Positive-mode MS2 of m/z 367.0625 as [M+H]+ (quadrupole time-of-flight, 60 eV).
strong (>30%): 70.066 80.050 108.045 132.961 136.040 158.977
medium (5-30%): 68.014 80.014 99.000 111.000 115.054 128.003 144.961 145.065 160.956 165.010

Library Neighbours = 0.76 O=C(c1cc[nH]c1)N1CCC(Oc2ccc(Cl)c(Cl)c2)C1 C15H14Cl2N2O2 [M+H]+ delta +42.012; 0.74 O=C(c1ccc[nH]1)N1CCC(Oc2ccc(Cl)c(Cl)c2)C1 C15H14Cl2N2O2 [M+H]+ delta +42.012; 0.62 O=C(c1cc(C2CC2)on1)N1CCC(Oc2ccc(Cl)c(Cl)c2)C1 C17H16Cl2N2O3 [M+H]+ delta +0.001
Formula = C17H16Cl2N2O3
Fragments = 158.977 C7H5Cl2+, 136.040 C7H6NO2+, 132.961 C5H3Cl2+, 108.045 C6H6NO+, 80.050 C5H6N+
Diagnostic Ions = 70.066 = pyrrolinium (proline/pyrrolidine immonium)
Smiles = O=C(c1cc(C2CC2)no1)N1CCC(Oc2ccc(Cl)c(Cl)c2)C1
Name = 3-cyclopropyl-5-[3-(3,4-dichlorophenoxy)pyrrolidine-1-carbonyl]-1,2-oxazole
